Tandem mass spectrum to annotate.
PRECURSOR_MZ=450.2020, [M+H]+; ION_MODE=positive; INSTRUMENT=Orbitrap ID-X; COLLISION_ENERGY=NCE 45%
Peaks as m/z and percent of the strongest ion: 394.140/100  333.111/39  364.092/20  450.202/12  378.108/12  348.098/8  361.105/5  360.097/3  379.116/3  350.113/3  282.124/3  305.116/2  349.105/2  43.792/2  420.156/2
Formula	C25H27N3O5
Groups	methoxy, benzene ring, pyridine, pyrimidine
Smiles	c1ccc2c(c1)c(=O)c1c(=O)n(CCCC)c(-c3cc(OC)c(OC)c(OC)c3)nc1n2C
